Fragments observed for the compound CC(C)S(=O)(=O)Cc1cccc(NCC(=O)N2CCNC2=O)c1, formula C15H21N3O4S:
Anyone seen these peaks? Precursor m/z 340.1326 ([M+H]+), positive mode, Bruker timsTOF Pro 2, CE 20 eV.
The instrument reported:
{"masses": [87.055, 118.065, 120.081, 127.050, 146.060, 204.113, 214.098, 226.090, 228.088, 232.109, 340.133], "heights": [34, 38, 112, 181, 41, 49, 20, 585, 43, 999, 213]}
Ion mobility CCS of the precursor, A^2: 171.6
